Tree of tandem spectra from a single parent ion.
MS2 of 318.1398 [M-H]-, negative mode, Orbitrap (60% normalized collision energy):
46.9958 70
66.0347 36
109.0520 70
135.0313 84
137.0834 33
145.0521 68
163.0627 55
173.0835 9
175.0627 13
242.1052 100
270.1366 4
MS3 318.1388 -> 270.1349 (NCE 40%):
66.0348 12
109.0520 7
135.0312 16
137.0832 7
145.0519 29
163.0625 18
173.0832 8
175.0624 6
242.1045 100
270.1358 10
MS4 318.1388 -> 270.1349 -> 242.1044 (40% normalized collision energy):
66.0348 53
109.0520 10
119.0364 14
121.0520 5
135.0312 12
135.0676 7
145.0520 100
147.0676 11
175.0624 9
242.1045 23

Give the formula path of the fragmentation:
C15H20N5OS- -(CH4S)-> C14H16N5O- -(C2H4)-> C12H12N5O-
formula	C15H21N5OS
smiles	CSCCC(C(=O)Nc1n[nH]c(C2CCC2)n1)n1cccc1
